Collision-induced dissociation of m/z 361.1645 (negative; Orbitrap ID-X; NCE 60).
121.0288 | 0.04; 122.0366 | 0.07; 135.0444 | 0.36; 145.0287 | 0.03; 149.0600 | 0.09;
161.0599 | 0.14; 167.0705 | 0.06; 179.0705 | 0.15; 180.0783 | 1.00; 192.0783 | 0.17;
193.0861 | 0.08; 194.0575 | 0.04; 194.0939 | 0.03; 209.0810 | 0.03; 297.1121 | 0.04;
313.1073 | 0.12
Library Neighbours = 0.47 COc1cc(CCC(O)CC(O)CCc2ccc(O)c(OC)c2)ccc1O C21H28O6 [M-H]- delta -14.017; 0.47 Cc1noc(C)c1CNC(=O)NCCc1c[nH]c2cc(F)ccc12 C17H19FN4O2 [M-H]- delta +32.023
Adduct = [M-H]-
Formula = C20H26O6
Fragments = 192.0783 C11H12O3-, 180.0783 C10H12O3-, 135.0444 C8H7O2-
Smiles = COc1cc(CCCO)cc(C(CO)Cc2ccc(O)c(OC)c2)c1O
Name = Tetrahydrodehydrodiconiferyl alcohol
